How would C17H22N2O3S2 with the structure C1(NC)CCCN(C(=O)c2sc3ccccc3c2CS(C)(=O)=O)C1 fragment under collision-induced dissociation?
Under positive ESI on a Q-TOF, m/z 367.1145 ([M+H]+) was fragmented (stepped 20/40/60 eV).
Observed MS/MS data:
367.115 <100.0> <C17H23N2O3S2+>
175.022 <44.7> <C10H7OS+>
191.017 <43.7>
287.122 <17.0> <C16H19N2OS+>
147.027 <14.6> <C9H7S+>
256.080 <9.1> <C15H14NOS+>
253.000 <7.3> <C11H9O3S2+>
84.082 <6.2> <C5H10N+>
